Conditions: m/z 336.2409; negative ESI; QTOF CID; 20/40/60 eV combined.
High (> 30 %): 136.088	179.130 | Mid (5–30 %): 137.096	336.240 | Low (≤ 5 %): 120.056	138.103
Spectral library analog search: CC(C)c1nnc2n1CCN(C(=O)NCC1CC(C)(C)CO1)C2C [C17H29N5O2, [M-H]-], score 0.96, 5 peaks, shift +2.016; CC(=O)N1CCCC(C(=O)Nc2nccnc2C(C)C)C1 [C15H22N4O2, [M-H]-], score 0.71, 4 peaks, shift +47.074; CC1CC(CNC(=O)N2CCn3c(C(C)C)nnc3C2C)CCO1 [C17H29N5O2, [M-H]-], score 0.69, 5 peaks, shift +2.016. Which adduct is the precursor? [M-H]-. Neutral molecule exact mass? 337.2478. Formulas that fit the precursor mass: C17H31N5O2 (+1.2 ppm), C15H36N3O3P (-3.7 ppm), C14H35N5O2S (-8.8 ppm); 10 CHNOPSFCl formulas within 10 ppm. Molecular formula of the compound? C17H31N5O2. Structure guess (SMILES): CCC(CC)(CNC(=O)N1CCn2c(C(C)C)nnc2C1C)OC.
